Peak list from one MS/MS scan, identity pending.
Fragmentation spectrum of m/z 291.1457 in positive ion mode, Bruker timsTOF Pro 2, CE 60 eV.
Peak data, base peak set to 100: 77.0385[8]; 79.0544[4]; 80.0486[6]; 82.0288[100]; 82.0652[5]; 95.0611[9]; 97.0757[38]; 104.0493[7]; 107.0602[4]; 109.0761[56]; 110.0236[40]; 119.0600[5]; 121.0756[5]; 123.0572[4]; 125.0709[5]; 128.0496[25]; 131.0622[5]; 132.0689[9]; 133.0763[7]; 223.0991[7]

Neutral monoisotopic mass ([M+H]+): 291.1457 - 1.0073 = 290.1384 Da
18 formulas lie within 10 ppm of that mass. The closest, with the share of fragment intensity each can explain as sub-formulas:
C14H18N4O3 +1.8 ppm, 98%
C8H19N8O2P +5.4 ppm, 98%
C12H15FN8 -6.7 ppm, 88%
C11H22N4O3S -9.8 ppm, 90%
Tie-break: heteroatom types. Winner C14H18N4O3 (+1.8 ppm, RDBE 8); runner-up C8H19N8O2P needs more element kinds.
Annotated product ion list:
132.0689 C8H8N2+, loss of C6H11N2O3
110.0236 C5H4NO2+, loss of C9H15N3O
109.0761 C6H9N2+, loss of C8H10N2O3
97.0757 C5H9N2+, loss of C9H10N2O3
82.0288 C4H4NO+, loss of C10H15N3O2
Each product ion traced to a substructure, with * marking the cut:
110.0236 *C(=O)c1cc(C)no1
109.0761 *C(*)c1cnn(C)c1C
97.0757 *c1cnn(C)c1C
82.0288 *c1cc(C)no1
Match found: C14H18N4O3 / Cc1cc(C(=O)NC2CCOC2c2cnn(C)c2C)on1
